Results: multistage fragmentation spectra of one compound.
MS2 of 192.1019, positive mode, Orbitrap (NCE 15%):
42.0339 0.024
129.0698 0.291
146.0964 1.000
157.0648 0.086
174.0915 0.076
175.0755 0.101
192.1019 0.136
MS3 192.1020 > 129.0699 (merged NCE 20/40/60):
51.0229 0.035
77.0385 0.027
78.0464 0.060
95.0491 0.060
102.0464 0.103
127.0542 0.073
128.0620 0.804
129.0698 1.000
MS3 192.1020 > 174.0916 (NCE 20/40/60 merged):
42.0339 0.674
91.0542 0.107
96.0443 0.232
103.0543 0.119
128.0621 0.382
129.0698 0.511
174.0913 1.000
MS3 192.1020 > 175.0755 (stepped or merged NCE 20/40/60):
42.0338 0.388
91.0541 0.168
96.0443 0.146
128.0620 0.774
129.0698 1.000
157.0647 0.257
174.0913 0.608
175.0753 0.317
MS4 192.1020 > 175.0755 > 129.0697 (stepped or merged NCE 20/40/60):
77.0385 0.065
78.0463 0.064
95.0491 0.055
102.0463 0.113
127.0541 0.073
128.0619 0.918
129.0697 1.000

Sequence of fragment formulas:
C11H14NO2+ -(CH5NO2)-> C10H9+
C11H14NO2+ -(H2O)-> C11H12NO+
C11H14NO2+ -(H3N)-> C11H11O2+ -(CH2O2)-> C10H9+
adduct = [M+H]+
formula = C11H13NO2
smiles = NC1(C(=O)O)CC(c2ccccc2)C1
